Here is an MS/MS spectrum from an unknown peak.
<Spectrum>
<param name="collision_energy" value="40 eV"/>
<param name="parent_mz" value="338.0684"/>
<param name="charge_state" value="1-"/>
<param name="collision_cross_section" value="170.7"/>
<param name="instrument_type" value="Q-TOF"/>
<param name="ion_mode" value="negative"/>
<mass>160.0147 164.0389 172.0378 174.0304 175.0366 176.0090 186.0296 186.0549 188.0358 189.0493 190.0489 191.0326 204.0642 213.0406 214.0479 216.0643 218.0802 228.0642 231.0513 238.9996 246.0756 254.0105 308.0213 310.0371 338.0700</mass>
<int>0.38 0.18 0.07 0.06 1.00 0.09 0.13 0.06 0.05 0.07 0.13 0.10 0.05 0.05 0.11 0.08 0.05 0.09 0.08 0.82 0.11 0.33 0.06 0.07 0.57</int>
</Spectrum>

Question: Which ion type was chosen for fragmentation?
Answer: [M-H]-
Question: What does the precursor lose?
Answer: C2H4 (ethylene) to 310.0371
Question: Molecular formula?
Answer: C13H16F3NO4S
Question: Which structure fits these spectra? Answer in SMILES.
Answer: COc1cc(C(F)(F)F)cc(S(=O)(=O)NC2(C)CCOC2)c1
Question: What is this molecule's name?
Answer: 3-methoxy-N-(3-methyloxolan-3-yl)-5-(trifluoromethyl)benzene-1-sulfonamide
